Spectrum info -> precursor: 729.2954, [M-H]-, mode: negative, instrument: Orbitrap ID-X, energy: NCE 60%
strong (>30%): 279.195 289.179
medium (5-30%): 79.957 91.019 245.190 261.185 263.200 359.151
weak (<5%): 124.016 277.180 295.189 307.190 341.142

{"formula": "C35H54O12S2", "groups": "ester; phenol; sulfate ester; benzene ring; long alkyl chain", "smiles": "CCCCCCCCCCCc1c(O)cc(O)cc1C(=O)OC(CCC)CCCCCCCc1cc(OS(=O)(=O)O)cc(OS(=O)(=O)O)c1"}
